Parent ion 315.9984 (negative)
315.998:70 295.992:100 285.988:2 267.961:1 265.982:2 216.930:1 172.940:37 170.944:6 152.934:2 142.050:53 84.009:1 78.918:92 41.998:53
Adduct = [M-H]-
Formula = C12H13BrFNO3
Precursor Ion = C12H12BrFNO3-
Fragments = 295.992 C12H11BrNO3-, 172.940 C6H3BrF-, 142.050 C6H8NO3-, 78.918 Br-, 41.998 CNO-
Neutral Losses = FH (hydrogen fluoride) to 295.992
Smiles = O=C(NC1(CO)CCOC1)c1ccc(Br)cc1F
Instrument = Orbitrap ID-X
Collision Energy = NCE 20/30/60 merged
